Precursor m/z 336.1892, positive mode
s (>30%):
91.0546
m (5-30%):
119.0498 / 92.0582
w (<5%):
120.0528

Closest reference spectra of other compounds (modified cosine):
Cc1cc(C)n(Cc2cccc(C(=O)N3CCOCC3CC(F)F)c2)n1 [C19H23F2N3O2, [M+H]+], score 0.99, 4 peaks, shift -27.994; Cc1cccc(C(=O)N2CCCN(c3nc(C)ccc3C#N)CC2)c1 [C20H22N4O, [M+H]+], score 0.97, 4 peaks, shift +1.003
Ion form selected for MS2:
[M+H]+
Give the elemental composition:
C18H23F2N3O
Precursor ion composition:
C18H24F2N3O+
Single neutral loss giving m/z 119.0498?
C10H17F2N3
Enter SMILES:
CCCN(CC(F)F)C(=O)c1cccc(Cn2nc(C)cc2C)c1
Any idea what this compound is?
N-(2,2-difluoroethyl)-3-[(3,5-dimethyl-1H-pyrazol-1-yl)methyl]-N-propylbenzamide
MS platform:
Bruker timsTOF Pro 2
CE:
60 eV
CCS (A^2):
179.3
